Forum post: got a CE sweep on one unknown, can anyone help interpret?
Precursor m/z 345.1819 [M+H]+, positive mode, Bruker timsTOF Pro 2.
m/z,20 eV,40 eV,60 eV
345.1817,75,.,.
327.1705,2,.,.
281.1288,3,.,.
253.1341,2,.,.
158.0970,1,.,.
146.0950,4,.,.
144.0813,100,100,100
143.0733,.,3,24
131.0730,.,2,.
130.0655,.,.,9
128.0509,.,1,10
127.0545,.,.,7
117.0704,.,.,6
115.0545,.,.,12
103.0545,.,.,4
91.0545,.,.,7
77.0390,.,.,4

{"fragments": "144.0813 C10H10N+, 143.0733 C10H9N+, 128.0509 C9H6N+, 115.0545 C9H7+", "formula": "C19H24N2O4", "smiles": "CCOC(=O)C1(O)CCN(C(=O)Cn2cc(C)c3ccccc32)CC1"}
